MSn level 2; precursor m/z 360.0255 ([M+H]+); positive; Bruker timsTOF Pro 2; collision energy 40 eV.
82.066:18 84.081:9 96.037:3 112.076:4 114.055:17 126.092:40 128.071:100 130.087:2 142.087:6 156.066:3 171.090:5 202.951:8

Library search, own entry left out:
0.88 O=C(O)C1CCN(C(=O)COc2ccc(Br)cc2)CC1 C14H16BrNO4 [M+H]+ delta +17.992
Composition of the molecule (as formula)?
C14H15BrFNO4
Assigned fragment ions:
128.071 C6H10NO2+; 126.092 C7H12NO+; 82.066 C5H8N+
Which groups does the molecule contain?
carboxylic acid, amide, benzene ring, piperidine, aryl fluoride, aryl bromide
Please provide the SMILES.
Fc1cc(Br)ccc1OCC(=O)N1CCC(C(=O)O)CC1
